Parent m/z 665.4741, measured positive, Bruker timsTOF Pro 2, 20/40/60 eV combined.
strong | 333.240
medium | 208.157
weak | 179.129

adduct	[2M+H]+
neutral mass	332.2325
fragments	333.240 C17H29N6O+, 208.157 C10H18N5+, 179.129 C9H15N4+
formula	C17H28N6O
smiles	C(C)c1nnc2n1CCN(C1CN(C(=O)NCC3CCCC3)C1)C2
name	N-(cyclopentylmethyl)-3-{3-ethyl-5H,6H,7H,8H-[1,2,4]triazolo[4,3-a]pyrazin-7-yl}azetidine-1-carboxamide
